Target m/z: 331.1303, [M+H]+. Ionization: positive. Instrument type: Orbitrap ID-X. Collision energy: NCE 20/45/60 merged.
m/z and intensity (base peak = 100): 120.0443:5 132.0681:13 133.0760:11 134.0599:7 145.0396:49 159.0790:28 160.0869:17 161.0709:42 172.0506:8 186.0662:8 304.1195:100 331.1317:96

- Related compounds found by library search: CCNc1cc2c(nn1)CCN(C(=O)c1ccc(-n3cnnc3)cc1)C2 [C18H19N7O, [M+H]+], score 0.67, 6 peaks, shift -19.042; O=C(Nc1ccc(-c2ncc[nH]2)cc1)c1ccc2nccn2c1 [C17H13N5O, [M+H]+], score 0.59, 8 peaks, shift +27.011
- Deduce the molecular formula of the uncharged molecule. C18H14N6O
- How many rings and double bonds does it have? 15
- Which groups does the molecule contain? amide, benzene ring, imidazole
- Structure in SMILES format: O=C(Nc1ccc(-n2ccnc2)cc1)c1ccc(-n2cnnc2)cc1
